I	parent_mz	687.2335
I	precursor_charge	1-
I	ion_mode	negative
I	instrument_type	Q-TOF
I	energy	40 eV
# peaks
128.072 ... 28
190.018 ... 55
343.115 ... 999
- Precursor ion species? [2M-H]-
- Neutral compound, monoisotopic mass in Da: 344.1206
- So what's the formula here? C15H21FN2O4S
- Fragment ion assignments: 190.018 C6H8NO4S-
- Putative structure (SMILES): O=C(O)C1CCCN(S(=O)(=O)NCCCc2cccc(F)c2)C1
- Compound: 1-{[3-(3-fluorophenyl)propyl]sulfamoyl}piperidine-3-carboxylic acid
